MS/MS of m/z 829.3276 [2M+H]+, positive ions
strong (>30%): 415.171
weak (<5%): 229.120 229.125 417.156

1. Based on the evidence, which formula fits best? C22H26N2O4S
2. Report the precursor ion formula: C44H53N4O8S2+
3. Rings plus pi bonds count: 11
4. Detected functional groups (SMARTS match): amide, sulfonamide, benzene ring
5. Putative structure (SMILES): C1(C(=O)NCc2cccc(S(N)(=O)=O)c2)CC12CCOc1ccc(C(C)C)cc12
6. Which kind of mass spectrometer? Bruker timsTOF Pro 2
7. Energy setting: 20 eV
8. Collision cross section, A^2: 275.9
